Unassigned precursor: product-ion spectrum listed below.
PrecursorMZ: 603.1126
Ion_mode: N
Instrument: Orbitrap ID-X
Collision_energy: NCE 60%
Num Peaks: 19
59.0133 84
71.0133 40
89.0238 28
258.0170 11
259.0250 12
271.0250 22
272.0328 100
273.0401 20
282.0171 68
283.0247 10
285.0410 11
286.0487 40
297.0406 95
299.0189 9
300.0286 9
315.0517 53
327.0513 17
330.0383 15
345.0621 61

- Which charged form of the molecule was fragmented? [M+Cl]-
- Elemental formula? C25H28O15
- State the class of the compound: Organoheterocyclic compounds / Benzopyrans
- Metabolite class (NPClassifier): Shikimates and Phenylpropanoids / Xanthones
- Name: Polygalaxanthone XI
- Candidate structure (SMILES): COc1cc2c(=O)c3c(O)c(C4OC(CO)C(O)C(O)C4OC4OCC(O)(CO)C4O)c(O)cc3oc2cc1O
